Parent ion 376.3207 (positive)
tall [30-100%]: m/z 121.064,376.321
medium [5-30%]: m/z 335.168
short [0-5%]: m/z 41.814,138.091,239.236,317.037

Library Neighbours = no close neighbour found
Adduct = [M+H]+
Formula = C24H41NO2
Fragments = 239.236 C16H31O+, 121.064 C8H9O+
Np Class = Fatty acids / Fatty amides / N-acyl amines
Smiles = c1cc(CNC(=O)CCCCCCCCCCCCCCC)cc(OC)c1
Name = N-(3-Methoxybenzyl)palmitamide
Instrument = Orbitrap ID-X
Collision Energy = NCE 20
